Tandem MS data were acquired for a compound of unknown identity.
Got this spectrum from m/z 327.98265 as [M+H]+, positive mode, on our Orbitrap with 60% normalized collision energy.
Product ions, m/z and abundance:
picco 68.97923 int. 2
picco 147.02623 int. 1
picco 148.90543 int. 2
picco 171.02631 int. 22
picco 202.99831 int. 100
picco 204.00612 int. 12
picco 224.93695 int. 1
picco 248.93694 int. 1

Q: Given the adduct [M+H]+, what is the neutral mass? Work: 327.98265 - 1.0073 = 326.9754 Da.
Allowing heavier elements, C13H14BrNS2 fits at +0.8 ppm (RDBE 7).
Which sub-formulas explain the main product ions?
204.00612 C11H8S2+, loss of C2H7BrN
202.99831 C11H7S2+, loss of C2H8BrN
Each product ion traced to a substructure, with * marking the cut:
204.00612 *Cc1ccccc1Sc1ccc(*)s1
202.99831 *Cc1ccccc1Sc1ccc(*)s1
So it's CN(C)Cc1ccccc1Sc1ccc(Br)s1, which fits C13H14BrNS2.
